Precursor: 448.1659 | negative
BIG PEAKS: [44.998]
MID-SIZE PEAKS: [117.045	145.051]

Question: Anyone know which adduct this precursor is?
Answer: [M+HCOO]-
Question: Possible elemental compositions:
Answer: C19H25N5O3S (-0.3 ppm), C16H29ClF3N3OS (+1.2 ppm), C14H32Cl2N5O2P (+1.6 ppm), C16H23F2N5O5 (+2.4 ppm); 52 CHNOPSFCl formulas within 5 ppm
Question: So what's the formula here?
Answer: C19H25N5O3S
Question: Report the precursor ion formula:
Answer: C20H26N5O5S-
Question: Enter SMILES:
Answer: CC(C(=O)N1CCS(=O)(=O)C2(CCCCC2)C1)n1nnc(-c2ccccc2)n1
Question: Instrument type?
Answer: Orbitrap ID-X
Question: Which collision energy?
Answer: NCE 60%
